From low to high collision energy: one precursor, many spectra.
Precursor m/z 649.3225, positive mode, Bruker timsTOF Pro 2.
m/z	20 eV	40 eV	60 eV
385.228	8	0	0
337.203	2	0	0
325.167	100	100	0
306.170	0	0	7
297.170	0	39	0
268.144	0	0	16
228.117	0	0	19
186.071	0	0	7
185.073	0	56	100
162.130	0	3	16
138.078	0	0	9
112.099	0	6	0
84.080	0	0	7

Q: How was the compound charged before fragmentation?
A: [2M+H]+
Q: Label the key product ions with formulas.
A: 325.167 C18H21N4O2+; 297.170 C17H21N4O+; 268.144 C16H18N3O+
Q: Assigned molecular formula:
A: C18H20N4O2
Q: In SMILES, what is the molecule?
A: Cc1ccccc1-n1cc(C(=O)N2CCN(C3CC3)C(=O)C2)cn1
